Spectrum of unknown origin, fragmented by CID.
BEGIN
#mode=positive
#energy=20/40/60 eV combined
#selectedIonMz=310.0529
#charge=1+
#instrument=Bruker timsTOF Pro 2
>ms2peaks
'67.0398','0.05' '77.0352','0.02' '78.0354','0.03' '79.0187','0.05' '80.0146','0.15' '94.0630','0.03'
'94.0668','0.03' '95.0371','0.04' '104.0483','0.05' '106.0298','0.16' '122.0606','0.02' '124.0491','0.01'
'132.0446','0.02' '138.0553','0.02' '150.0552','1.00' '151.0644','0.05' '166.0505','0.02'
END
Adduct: [M+H]+
Formula: C14H12FNO4S
Smiles: c12cc(NS(=O)(=O)c3ccccc3F)ccc1OCCO2
